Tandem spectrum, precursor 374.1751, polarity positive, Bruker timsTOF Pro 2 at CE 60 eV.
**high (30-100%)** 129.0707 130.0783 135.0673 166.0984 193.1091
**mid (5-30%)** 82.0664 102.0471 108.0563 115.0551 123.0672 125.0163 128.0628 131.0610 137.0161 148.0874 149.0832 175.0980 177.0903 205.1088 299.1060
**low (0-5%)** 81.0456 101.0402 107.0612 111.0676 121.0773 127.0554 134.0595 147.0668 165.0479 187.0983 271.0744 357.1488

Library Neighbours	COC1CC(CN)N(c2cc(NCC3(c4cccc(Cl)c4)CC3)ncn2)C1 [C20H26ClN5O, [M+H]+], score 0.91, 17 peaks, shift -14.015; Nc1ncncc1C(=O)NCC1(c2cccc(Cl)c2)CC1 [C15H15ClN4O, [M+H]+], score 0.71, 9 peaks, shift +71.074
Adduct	[M+H]+
Neutral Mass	373.1669
Candidate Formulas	C22H25F2NS (+0.7 ppm), C19H24ClN5O (+2.4 ppm), C17H20FN7O2 (+4.2 ppm), C16H27F4NO2S (-5.5 ppm), C15H30F2NO3PS (+7.0 ppm); 72 CHNOPSFCl formulas within 10 ppm
Formula	C19H24ClN5O
Precursor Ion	C19H25ClN5O+
Fragments	193.1091 C9H13N4O+; 166.0984 C8H12N3O+; 130.0783 C10H10+
Diagnostic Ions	125.0163 = chlorobenzyl
Smiles	c1cc(Cl)cc(C2(CNc3cc(N4CC(O)CC4CN)ncn3)CC2)c1
